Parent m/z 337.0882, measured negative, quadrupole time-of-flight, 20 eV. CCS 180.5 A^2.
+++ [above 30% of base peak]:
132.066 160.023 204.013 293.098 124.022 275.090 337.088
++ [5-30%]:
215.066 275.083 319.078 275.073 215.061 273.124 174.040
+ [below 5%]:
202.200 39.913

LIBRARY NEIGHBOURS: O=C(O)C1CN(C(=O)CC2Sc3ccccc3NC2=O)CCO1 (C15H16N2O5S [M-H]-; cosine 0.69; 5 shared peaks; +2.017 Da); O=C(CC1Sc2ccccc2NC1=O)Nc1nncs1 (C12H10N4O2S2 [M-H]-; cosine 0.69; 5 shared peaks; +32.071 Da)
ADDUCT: [M-H]-
NEUTRAL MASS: 338.0936
FORMULA: C15H18N2O5S
PRECURSOR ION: C15H17N2O5S-
FRAGMENTS: 204.013 C10H6NO2S-; 160.023 C9H6NS-; 132.066 C5H10NO3-
SMILES: COCCN(CC(=O)O)C(=O)CC1Sc2ccccc2NC1=O
